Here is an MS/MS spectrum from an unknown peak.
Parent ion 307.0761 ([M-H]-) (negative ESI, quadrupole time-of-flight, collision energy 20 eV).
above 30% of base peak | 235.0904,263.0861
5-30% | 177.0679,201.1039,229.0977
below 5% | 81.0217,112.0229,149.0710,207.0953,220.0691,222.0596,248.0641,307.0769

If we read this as [M-H]-, the neutral should be 307.0761 + 1.0073 = 308.0834 Da.
Even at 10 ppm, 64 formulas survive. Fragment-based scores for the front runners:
C14H16N2O4S +1.0 ppm, 100%
C13H14FN4O2P -1.5 ppm, 99%
C11H17FN2O5S -2.7 ppm, 100%
C10H15F2N4O3P -5.2 ppm, 100%
The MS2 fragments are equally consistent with C14H16N2O4S and with C11H17FN2O5S; C14H16N2O4S is the formula (+1.0 ppm, RDBE 8).
Fragment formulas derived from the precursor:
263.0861 C13H15N2O2S-, loss of carbon dioxide (CO2)
248.0641 C12H12N2O2S-, loss of C2H3O2
235.0904 C12H15N2OS-, loss of C2O3
What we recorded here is 5-{[2-(4,5-dimethyl-1,3-thiazol-2-yl)propan-2-yl]carbamoyl}furan-3-carboxylic acid, with formula C14H16N2O4S and SMILES Cc1nc(C(C)(C)NC(=O)c2cc(C(=O)O)co2)sc1C.
